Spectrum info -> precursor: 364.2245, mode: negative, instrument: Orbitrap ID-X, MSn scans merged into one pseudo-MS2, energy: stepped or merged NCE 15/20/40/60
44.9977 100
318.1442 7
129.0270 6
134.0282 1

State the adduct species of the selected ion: [M+HCOO]-
Give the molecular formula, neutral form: C18H29N3O2
Deduced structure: CCCc1nc(C)c(CNC(=O)NC2CC2C2CCCCC2)o1
